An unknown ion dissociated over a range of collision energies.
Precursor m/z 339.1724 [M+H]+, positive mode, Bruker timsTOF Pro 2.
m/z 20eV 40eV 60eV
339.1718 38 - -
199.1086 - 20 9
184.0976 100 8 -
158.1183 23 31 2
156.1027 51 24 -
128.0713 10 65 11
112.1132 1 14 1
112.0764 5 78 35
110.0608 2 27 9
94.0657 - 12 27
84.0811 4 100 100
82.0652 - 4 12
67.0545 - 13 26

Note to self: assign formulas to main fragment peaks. 158.1183 C8H16NO2+, 156.1027 C8H14NO2+, 128.0713 C6H10NO2+, 112.1132 C7H14N+, 112.0764 C6H10NO+, 84.0811 C5H10N+, 82.0652 C5H8N+, 67.0545 C5H7+. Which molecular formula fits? C17H23FN2O4. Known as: ethyl 1-{[2-(4-fluorophenoxy)ethyl]carbamoyl}piperidine-4-carboxylate. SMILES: C(=O)(NCCOc1ccc(F)cc1)N1CCC(C(=O)OCC)CC1.
